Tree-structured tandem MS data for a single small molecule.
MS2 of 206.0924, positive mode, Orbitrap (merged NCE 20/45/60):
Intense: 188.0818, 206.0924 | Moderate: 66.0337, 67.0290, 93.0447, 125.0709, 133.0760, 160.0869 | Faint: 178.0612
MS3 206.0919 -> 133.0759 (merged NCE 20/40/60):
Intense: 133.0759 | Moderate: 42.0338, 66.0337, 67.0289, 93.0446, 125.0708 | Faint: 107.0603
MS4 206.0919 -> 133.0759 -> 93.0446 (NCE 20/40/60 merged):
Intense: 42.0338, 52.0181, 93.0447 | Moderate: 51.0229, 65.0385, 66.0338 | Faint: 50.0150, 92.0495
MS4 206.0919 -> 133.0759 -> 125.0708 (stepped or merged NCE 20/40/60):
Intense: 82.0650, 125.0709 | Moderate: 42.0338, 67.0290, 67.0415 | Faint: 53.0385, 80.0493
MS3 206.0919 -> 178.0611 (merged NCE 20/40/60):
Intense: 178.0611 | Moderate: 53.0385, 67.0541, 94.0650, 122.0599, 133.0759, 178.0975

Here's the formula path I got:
C10H12N3O2+ -(C2H4)-> C8H8N3O2+
adduct	[M+H]+
formula	C10H11N3O2
smiles	Cc1cc(C)n2nc(C)c(C(=O)O)c2n1
